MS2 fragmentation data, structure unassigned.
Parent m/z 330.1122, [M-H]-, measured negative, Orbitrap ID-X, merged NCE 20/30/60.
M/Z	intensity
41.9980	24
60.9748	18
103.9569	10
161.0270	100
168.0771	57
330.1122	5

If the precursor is [M-H]-, then M = 330.1122 + 1.0073 = 331.1195 Da.
Within 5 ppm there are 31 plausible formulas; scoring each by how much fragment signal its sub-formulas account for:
C14H14FN7O2 +0.5 ppm, 87%
C15H18N5O2P -1.0 ppm, 87%
C16H18ClN5O -1.5 ppm, 87%
C13H21N3O5S -2.2 ppm, 100%
C11H15F2N7O3 -2.9 ppm, 87%
Anyone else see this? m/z 60.9748 fits CHOS- from C13H21N3O5S but nothing from C14H14FN7O2.
Final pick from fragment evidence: C13H21N3O5S, at -2.2 ppm, RDBE 5.
Main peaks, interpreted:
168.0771 C7H10N3O2-, loss of C6H10O3S
161.0270 C6H9O3S-, loss of C7H11N3O2
103.9569 C2O3S-, loss of C11H20N3O2
60.9748 CHOS-, loss of C12H19N3O4
41.9980 CNO-, loss of C12H20N2O4S; cyanate
Substructures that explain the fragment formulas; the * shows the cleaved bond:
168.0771 *N1CCCC(c2n[nH]c(=O)o2)C1
161.0270 *C(=O)CS(=O)(=O)C(C)(C)C
103.9569 *C(=O)CS(*)(=O)=O
Correct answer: CC(C)(C)S(=O)(=O)CC(=O)N1CCCC(c2n[nH]c(=O)o2)C1 with formula C13H21N3O5S
